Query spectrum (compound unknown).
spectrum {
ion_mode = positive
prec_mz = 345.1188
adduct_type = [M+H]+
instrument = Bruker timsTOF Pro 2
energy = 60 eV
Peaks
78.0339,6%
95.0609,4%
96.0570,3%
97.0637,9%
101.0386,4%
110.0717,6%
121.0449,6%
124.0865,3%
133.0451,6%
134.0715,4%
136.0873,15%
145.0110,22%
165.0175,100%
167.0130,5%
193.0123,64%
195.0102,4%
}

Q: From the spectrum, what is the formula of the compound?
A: C17H17FN4OS
Q: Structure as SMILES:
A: Cc1c(C(=O)NC2CCc3nnc(C)n3C2)sc2cccc(F)c12
